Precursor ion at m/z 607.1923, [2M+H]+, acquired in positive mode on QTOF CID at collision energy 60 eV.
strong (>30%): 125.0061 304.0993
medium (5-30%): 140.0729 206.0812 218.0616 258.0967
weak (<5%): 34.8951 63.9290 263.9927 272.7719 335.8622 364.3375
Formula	C16H17NO3S
Fragments	304.0993 C16H18NO3S+, 206.0812 C11H12NO3+, 125.0061 C6H5OS+
Smiles	Cc1cscc1C(=O)Nc1ccc(C(C)(C)C(=O)O)cc1
Name	2-methyl-2-[4-(4-methylthiophene-3-amido)phenyl]propanoic acid
